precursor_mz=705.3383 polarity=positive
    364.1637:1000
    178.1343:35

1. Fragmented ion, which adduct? [2M+Na]+
2. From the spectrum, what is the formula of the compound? C19H23N3O3
3. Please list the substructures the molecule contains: amide; alcohol; benzene ring; morpholine; pyrazole
4. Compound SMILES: c1cc(C(=O)N2CCOCC2C2CCCC2O)ccc1-n1cccn1
5. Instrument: Bruker timsTOF Pro 2
6. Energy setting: stepped 20/40/60 eV
7. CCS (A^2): 265.2
